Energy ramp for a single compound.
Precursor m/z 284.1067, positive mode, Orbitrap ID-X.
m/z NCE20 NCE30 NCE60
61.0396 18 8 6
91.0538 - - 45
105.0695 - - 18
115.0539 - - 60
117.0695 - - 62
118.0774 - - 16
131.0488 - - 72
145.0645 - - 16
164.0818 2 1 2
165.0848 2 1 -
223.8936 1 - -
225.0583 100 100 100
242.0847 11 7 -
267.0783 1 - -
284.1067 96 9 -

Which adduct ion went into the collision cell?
[M+H]+
Elemental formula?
C12H17N3O3S
Record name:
N-carbamimidoyl-3-methylsulfonyl-4-propan-2-ylbenzamide
Annotated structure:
CC(C)c1ccc(C(=O)N=C(N)N)cc1S(C)(=O)=O
